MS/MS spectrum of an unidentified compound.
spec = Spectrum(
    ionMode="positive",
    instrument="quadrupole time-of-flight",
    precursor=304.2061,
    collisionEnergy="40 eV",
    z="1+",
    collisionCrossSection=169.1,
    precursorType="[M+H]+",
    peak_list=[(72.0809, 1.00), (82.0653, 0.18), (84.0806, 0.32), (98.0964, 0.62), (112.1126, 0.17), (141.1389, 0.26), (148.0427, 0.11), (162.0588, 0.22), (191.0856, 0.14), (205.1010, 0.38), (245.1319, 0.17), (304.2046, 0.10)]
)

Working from [M+H]+: M = 304.2061 - 1.0073 = 303.1988 Da.
Only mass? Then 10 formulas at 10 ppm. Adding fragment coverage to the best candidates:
C22H25N +0.4 ppm, 84%
C12H23F2N7 +1.7 ppm, 100%
C14H29N3O2S +2.6 ppm, 100%
C15H30NO3P +8.2 ppm, 80%
C14H29N3O2S or C12H23F2N7? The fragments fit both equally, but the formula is C14H29N3O2S (+2.6 ppm, RDBE 2).
Proposed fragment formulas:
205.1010 C8H17N2O2S+, loss of C6H13N
162.0588 C6H12NO2S+, loss of C8H18N2
141.1389 C8H17N2+, loss of C6H13NO2S
98.0964 C6H12N+, loss of C8H18N2O2S
84.0806 C5H10N+, loss of C9H20N2O2S; tetrahydropyridinium (piperidine type)
82.0653 C5H8N+, loss of C9H22N2O2S
72.0809 C4H10N+, loss of C10H20N2O2S
The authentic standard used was ethyl(methyl)({1-[(3-methylpiperidin-1-yl)sulfonyl]pyrrolidin-3-yl}methyl)amine, C14H29N3O2S, SMILES CCN(C)CC1CCN(S(=O)(=O)N2CCCC(C)C2)C1.
